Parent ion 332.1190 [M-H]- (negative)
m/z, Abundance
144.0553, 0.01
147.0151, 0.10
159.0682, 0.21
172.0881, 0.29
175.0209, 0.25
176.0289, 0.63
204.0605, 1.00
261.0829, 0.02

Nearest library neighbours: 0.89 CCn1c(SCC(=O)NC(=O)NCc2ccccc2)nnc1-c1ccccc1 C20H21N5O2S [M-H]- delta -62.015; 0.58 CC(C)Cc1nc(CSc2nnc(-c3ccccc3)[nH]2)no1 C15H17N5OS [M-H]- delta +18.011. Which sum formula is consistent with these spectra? C15H19N5O2S. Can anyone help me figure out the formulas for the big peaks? 204.0605 C10H10N3S-, 176.0289 C8H6N3S-, 172.0881 C10H10N3-. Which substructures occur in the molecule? amide, imide, urea, thioether, benzene ring. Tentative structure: CCNC(=O)NC(=O)CSc1nnc(-c2ccccc2)n1CC. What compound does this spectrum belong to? 3-ethyl-1-{2-[(4-ethyl-5-phenyl-4H-1,2,4-triazol-3-yl)sulfanyl]acetyl}urea. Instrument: Bruker timsTOF Pro 2. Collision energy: 40 eV. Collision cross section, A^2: 178.2.
